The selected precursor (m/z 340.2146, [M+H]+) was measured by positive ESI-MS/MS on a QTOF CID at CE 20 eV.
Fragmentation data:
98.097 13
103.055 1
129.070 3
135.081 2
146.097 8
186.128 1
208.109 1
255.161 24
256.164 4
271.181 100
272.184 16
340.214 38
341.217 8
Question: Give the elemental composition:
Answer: C19H25N5O
Question: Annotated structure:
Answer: O=C(NC1CC1)C(c1ccccc1)N1CCC(Cn2ccnn2)CC1
Question: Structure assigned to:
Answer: N-cyclopropyl-2-phenyl-2-{4-[(1H-1,2,3-triazol-1-yl)methyl]piperidin-1-yl}acetamide
